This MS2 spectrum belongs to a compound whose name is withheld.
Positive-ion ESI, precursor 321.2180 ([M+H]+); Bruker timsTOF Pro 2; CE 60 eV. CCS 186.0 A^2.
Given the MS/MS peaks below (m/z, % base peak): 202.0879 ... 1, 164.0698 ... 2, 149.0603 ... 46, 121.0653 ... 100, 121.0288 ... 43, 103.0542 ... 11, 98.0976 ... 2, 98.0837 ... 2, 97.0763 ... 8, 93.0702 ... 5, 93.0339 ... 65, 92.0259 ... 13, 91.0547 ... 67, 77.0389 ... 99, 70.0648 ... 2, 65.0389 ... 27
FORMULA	C18H28N2O3
GROUPS	amide, alcohol, tertiary amine, benzene ring, piperazine
SMILES	CCOc1cccc(C(=O)N2CCN(CC(C)(C)O)CC2C)c1
